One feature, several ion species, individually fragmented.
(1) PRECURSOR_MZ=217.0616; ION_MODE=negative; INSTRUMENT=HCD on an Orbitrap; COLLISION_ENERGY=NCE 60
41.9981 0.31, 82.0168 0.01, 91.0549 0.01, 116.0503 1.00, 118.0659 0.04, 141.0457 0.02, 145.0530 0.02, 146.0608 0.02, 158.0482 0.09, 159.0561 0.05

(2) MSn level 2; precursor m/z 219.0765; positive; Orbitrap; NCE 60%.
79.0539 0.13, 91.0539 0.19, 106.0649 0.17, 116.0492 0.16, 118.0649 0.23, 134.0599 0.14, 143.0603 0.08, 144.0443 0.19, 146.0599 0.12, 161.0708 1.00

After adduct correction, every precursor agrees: 218.0689 from 217.0616 as [M-H]-, 218.0692 from 219.0765 as [M+H]+.
Deduce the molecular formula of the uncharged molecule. C11H10N2O3
Fragment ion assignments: from the [M-H]- precursor, 159.0561 C9H7N2O-, 158.0482 C9H6N2O-, 41.9981 CNO-
In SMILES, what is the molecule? Cc1cccc2c(=O)n(CC(=O)O)cnc12
